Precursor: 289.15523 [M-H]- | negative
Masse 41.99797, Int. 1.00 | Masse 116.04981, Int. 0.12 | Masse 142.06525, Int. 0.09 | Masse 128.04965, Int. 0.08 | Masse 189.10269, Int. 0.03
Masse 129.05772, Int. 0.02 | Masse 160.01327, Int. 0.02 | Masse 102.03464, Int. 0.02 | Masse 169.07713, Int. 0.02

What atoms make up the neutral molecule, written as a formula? C16H22N2O3. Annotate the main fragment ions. 142.06525 C10H8N-, 128.04965 C9H6N-, 116.04981 C8H6N-, 41.99797 CNO-. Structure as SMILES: CC(C)(C)OC(=O)NC(CO)Cc1c[nH]c2ccccc12. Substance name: Boc-d-tryptophanol. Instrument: Orbitrap ID-X. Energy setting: NCE 60.
